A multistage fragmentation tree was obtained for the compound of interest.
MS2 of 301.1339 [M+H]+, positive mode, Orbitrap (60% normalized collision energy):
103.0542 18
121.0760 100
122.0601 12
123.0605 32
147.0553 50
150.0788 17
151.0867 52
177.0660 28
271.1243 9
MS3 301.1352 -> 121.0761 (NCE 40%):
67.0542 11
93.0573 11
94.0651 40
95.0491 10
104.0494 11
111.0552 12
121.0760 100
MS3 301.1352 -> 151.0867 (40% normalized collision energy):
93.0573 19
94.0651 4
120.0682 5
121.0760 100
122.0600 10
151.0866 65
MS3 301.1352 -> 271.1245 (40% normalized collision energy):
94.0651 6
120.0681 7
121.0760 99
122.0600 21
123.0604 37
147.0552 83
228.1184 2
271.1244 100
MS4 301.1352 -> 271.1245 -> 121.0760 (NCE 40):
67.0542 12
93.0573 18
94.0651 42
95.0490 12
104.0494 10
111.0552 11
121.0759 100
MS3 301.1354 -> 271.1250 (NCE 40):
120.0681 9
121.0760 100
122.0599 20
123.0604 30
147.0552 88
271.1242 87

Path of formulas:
C17H18FN2O2+ -(C10H9FO2)-> C7H9N2+
C17H18FN2O2+ -(C9H7FO)-> C8H11N2O+
C17H18FN2O2+ -(CH2O)-> C16H16FN2O+ -(C9H7FO)-> C7H9N2+
Q: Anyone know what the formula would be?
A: C17H17FN2O2
Q: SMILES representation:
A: CC(C(=O)Nc1cnc2c(c1)COCC2)c1cccc(F)c1
